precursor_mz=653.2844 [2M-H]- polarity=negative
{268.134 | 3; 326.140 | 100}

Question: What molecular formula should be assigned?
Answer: C19H21NO4
Question: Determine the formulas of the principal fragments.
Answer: 326.140 C19H20NO4-; 268.134 C17H18NO2-
Question: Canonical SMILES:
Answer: Cc1cc(C)cc(CC(=O)N(C)c2ccc(OCC(=O)O)cc2)c1
Question: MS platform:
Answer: Bruker timsTOF Pro 2
Question: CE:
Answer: 20 eV
Question: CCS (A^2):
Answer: 251.5
